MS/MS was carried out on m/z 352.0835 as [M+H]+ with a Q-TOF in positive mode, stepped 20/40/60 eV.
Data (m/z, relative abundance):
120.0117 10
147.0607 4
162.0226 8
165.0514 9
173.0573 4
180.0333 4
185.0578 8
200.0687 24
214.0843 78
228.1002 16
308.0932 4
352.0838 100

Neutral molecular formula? C14H16F3NO4S. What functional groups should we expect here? carboxylic acid; sulfone; tertiary amine; benzene ring; trifluoromethyl. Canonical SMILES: O=C(O)CS(=O)(=O)CCN1CCc2ccc(C(F)(F)F)cc2C1.
